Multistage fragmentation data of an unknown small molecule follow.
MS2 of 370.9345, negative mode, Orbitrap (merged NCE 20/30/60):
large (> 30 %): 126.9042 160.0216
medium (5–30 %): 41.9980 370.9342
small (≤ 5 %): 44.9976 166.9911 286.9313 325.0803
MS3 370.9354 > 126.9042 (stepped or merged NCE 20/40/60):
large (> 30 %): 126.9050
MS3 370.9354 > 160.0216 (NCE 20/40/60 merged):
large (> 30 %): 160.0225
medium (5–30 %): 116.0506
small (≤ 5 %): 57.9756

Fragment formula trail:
C12H8IN2O2S- -(C12H8N2O2S)-> I-
In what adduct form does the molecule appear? [M-H]-
Formula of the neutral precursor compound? C12H9IN2O2S
Resolved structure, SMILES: O=C(NNC(=O)c1ccccc1I)c1cccs1
Compound: 2-iodo-N'-(2-thienylcarbonyl)benzohydrazide
